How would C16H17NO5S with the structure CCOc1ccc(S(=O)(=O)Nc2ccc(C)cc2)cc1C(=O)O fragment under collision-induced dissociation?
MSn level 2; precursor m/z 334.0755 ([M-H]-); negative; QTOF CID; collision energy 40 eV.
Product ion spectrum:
76.0322 [0.10] (C6H4-); 92.0247 [0.09]; 93.0334 [0.24] (C6H5O-); 105.0343 [0.08] (C7H5O-); 105.0574 [0.13]; 106.0666 [0.26] (C7H8N-); 108.0223 [0.19] (C6H4O2-); 117.0459 [0.08]; 121.0276 [0.06]; 121.0666 [0.17] (C8H9O-)
139.9938 [1.00] (C6H4O2S-); 155.9901 [0.19]; 168.9954 [0.06] (C7H5O3S-); 169.0195 [0.04]; 182.0958 [0.04]; 246.0628 [0.09]
